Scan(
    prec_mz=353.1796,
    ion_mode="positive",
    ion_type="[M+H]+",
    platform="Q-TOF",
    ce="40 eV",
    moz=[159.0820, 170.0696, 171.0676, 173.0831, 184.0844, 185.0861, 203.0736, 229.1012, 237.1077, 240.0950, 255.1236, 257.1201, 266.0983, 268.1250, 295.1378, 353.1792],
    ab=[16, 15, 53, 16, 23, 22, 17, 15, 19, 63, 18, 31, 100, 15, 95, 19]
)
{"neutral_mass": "352.1711", "precursor_ion": "C17H23F2N4O2+", "fragments": "295.1378 C14H17F2N4O+, 257.1201 C14H14FN4+, 240.0950 C11H12F2N3O+", "formula": "C17H22F2N4O2", "smiles": "CC1CN(c2nc3ccccc3nc2NCC(F)(F)CO)CC(C)O1"}
